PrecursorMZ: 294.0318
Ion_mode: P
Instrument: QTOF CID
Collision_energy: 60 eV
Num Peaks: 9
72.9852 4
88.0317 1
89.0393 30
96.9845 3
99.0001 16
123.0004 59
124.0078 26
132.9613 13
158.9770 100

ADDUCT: [M+H]+
NEUTRAL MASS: 293.0235
PRECURSOR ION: C12H10Cl2N5+
FRAGMENTS: 158.9770 C7H5Cl2+, 123.0004 C7H4Cl+, 89.0393 C7H5+
FORMULA: C12H9Cl2N5
RDBE: 10
GROUPS: aniline nitrogen, benzene ring, imidazole, pyrimidine, aryl chloride
SMILES: Nc1ncnc2c1ncn2Cc1cc(Cl)ccc1Cl
